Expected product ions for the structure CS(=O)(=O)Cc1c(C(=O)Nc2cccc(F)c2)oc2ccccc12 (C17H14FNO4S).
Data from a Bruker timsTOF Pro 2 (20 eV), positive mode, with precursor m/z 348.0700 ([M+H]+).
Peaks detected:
Mz: [131.049, 147.044, 150.035, 175.040, 237.022, 268.077, 348.071]
h: [52, 29, 177, 75, 206, 999, 75]
assignment: ["C9H7O+", "C9H7O2+", null, null, "C11H9O4S+", "C16H11FNO2+", "C17H15FNO4S+"]
CCS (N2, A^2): 178.8
